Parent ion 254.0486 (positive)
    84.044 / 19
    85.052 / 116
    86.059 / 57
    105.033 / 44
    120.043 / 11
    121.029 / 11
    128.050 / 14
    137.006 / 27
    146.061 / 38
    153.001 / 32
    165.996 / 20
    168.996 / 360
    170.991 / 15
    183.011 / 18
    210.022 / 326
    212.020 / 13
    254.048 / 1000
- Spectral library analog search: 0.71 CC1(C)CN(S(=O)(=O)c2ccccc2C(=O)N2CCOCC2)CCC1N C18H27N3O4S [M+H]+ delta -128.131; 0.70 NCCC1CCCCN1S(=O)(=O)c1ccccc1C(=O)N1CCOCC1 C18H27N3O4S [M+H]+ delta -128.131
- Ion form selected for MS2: [M+H-CH3OH]+
- Mass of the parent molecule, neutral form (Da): 285.0671
- Formulas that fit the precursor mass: C12H15NO5S (+1.6 ppm), C10H12ClF4N3 (+6.8 ppm), C16H7N5O (+8.7 ppm); 35 CHNOPSFCl formulas within 10 ppm
- Formula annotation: C12H15NO5S
- Tentative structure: COC(=O)c1ccccc1S(=O)(=O)N1CCOCC1
- Which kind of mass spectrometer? Bruker timsTOF Pro 2
- Collision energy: 20 eV
- CCS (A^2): 143.9
